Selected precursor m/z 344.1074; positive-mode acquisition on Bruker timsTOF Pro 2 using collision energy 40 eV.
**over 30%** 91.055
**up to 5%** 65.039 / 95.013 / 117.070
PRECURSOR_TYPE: [M+H]+. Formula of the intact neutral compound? C17H17N3O3S. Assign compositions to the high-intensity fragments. 91.055 C7H7+. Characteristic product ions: 91.055 = benzyl/tropylium. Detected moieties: amide; thioether; benzene ring; furan. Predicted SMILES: CC(SCc1ccccc1)C(=O)NCc1noc(-c2ccco2)n1.
